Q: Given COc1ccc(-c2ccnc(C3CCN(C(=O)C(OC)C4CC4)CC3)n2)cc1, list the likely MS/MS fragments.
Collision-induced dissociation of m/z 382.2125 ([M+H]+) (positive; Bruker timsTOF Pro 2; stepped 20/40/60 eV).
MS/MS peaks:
ms2 = [
    (350.188,1.00,"C21H24N3O2+"),
    (253.134,0.53,"C16H17N2O+"),
    (296.140,0.49,"C17H18N3O2+"),
    (238.111,0.21,"C15H14N2O+"),
    (210.116,0.19,"C14H14N2+"),
    (382.213,0.17,"C22H28N3O3+"),
    (225.103,0.13,"C14H13N2O+"),
    (239.117,0.13,"C15H15N2O+"),
    (224.095,0.10,"C14H12N2O+"),
    (268.143,0.10,"C16H18N3O+"),
    (322.192,0.09,"C20H24N3O+"),
    (270.160,0.08,"C16H20N3O+"),
    (209.090,0.08),
    (237.103,0.07,"C15H13N2O+"),
    (133.066,0.05,"C9H9O+"),
    (213.102,0.05,"C13H13N2O+")
]
CCS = 194.6
